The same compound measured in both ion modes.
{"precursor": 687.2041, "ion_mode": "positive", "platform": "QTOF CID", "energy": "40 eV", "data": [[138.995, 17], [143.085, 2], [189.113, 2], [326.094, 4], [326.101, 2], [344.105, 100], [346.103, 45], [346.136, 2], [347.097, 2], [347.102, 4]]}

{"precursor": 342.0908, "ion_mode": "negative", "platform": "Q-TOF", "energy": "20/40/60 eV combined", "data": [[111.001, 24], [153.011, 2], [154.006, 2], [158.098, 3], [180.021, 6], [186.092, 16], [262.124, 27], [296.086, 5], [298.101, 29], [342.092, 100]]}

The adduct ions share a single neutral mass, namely 343.0984 from 687.2041 as [2M+H]+, 343.0981 from 342.0908 as [M-H]-.
Question: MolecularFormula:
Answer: C19H18ClNO3
Question: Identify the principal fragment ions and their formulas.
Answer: from the [M-H]- precursor, 298.101 C18H17ClNO-; 262.124 C18H16NO-; 186.092 C12H12NO-; 180.021 C9H7ClNO-; 111.001 C6H4Cl-
Question: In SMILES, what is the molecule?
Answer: O=C(O)c1ccccc1C1CCN(C(=O)c2ccc(Cl)cc2)CC1
